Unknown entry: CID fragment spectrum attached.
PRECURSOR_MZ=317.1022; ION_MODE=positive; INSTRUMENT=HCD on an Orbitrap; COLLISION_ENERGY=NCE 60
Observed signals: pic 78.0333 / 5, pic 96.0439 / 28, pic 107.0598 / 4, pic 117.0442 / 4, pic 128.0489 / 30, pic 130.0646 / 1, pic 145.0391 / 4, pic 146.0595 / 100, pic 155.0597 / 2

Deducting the [M+H]+ adduct from the precursor gives 317.1022 - 1.0073 = 316.0949 Da.
Candidates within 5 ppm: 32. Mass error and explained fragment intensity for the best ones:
C13H12F4N4O +0.6 ppm, 100%
C11H9FN10O +1.4 ppm, 100%
C10H16N6O4S -1.4 ppm, 99%
C18H12N4O2 -3.5 ppm, 100%
C9H14FN8O2P -3.8 ppm, 100%
Equal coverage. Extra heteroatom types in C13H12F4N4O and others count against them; C18H12N4O2 stands (-3.5 ppm, RDBE 15).
How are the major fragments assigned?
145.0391 C8H5N2O+, loss of C10H8N2O
128.0489 C9H6N+, loss of C9H7N3O2
117.0442 C7H5N2+, loss of C11H8N2O2
78.0333 C5H4N+, loss of C13H9N3O2
Conclusion: N-[3-(PYRIDIN-2-YL)-1,2-OXAZOL-5-YL]ISOQUINOLINE-1-CARBOXAMIDE, C18H12N4O2, O=C(Nc1cc(-c2ccccn2)no1)c1nccc2ccccc12.
